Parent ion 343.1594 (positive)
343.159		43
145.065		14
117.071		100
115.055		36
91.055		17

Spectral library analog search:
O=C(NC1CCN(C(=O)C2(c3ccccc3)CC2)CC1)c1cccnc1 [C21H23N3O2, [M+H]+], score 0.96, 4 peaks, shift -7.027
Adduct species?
[M+H]+
Which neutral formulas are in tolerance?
C10H24ClFN8S (+1.2 ppm), C18H22N4OS (+2.0 ppm), C14H22N4O6 (-5.3 ppm), C20H20F2N2O (-6.6 ppm), C10H20F6N4O2 (+9.0 ppm); 54 CHNOPSFCl formulas within 10 ppm
Write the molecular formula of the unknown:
C18H22N4OS
Top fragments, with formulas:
145.065 C10H9O+; 117.071 C9H9+; 115.055 C9H7+; 91.055 C7H7+
What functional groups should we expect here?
amide; benzene ring
Give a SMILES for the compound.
Cc1nsc(N2CCCN(C(=O)C3(c4ccccc4)CC3)CC2)n1
Which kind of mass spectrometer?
Bruker timsTOF Pro 2
Energy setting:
20/40/60 eV combined
Collision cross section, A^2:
171.3
